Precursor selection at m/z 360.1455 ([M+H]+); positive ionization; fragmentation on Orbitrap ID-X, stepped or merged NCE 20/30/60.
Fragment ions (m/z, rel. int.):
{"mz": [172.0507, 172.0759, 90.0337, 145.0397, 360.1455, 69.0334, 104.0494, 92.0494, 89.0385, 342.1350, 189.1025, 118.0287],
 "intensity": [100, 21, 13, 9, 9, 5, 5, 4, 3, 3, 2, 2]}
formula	C20H17N5O2
smiles	O=C(NCCc1coc(-c2ccccc2)n1)c1ccccc1-n1cncn1
